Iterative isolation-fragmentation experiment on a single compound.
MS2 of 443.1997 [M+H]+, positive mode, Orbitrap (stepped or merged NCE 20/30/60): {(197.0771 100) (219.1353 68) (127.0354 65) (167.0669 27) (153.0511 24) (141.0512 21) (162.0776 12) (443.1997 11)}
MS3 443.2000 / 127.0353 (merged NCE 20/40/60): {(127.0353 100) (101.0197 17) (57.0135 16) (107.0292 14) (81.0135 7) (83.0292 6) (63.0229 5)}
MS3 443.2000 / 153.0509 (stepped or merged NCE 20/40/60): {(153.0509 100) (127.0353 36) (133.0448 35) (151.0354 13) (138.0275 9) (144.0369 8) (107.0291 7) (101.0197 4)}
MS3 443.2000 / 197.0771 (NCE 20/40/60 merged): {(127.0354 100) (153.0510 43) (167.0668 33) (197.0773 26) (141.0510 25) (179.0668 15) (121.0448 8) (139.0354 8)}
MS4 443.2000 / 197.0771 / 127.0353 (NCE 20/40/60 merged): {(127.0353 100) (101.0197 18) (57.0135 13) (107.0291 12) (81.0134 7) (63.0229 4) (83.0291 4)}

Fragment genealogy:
C22H25F2N6O2+, minus C15H20N6O2 gives C7H5F2+
C22H25F2N6O2+, minus C13H18N6O2 gives C9H7F2+
C22H25F2N6O2+, minus C11H14N6O gives C11H11F2O+, minus C4H6O gives C7H5F2+
- Write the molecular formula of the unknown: C22H24F2N6O2
- 2D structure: C1COCCC1(C(=O)N1CCN(c2nccn3cnnc23)C(C)C1)c1ccc(F)cc1F
